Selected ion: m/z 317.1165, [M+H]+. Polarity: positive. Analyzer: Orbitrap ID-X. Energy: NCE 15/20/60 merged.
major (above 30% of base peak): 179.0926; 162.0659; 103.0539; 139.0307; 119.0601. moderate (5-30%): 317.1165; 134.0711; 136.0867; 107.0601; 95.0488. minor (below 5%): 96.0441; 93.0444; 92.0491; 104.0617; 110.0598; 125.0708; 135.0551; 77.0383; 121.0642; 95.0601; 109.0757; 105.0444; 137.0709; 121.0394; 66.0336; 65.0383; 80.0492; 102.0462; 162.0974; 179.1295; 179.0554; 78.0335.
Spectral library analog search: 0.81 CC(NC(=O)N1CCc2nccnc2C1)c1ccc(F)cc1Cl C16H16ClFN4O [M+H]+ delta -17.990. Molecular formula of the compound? C16H17ClN4O. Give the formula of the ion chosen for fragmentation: C16H18ClN4O+. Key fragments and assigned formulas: 179.0926 C8H11N4O+; 162.0659 C8H8N3O+; 103.0539 C8H7+. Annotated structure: CC(NC(=O)N1CCc2nccnc2C1)c1cccc(Cl)c1.
